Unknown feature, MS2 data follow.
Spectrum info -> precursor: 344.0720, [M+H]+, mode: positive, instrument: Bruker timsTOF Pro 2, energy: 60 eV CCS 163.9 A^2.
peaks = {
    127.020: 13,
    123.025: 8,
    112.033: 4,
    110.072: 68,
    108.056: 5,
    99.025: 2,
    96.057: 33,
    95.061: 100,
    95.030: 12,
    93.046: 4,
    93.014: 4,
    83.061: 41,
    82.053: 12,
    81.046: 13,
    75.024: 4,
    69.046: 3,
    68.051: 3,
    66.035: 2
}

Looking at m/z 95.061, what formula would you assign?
C5H7N2+
Neutral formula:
C13H14FN3O5S
Structural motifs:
carboxylic acid, sulfonamide, benzene ring, pyrazole, aryl fluoride
Top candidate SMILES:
C(Oc1ccc(S(=O)(=O)NCc2ccnn2C)cc1F)C(=O)O
